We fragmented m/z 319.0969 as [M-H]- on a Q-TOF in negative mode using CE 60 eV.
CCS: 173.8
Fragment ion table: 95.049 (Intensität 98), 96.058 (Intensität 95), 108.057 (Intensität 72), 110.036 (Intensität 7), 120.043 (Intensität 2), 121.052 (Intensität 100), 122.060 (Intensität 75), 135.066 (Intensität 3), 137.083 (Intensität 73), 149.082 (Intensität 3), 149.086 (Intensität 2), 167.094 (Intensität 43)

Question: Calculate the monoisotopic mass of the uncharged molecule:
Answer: 320.1040
Question: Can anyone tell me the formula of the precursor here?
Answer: C15H16ClN4O2-
Question: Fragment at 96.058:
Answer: C4H6N3-
Question: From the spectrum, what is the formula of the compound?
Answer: C15H17ClN4O2
Question: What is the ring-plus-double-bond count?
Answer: 9
Question: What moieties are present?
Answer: amide; benzene ring; morpholine; aryl chloride
Question: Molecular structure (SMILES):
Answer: Cc1n[nH]c(C2CN(C(=O)Cc3ccccc3Cl)CCO2)n1
